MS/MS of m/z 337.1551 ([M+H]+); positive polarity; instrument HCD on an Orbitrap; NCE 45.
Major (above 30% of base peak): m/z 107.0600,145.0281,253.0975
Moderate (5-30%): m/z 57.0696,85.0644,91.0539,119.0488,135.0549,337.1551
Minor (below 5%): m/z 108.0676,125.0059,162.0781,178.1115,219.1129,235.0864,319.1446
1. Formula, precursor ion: C20H21N2O3+
2. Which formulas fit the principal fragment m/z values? 253.0975 C15H13N2O2+, 145.0281 C9H5O2+, 119.0488 C8H7O+, 107.0600 C6H7N2+, 57.0696 C4H9+
3. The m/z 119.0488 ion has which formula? C8H7O+
4. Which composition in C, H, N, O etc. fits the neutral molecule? C20H20N2O3
5. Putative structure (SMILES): CC(C)CC(=O)Nc1ccc(NC(=O)c2cc3ccccc3o2)cc1
6. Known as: N-{4-[(3-methylbutanoyl)amino]phenyl}-1-benzofuran-2-carboxamide
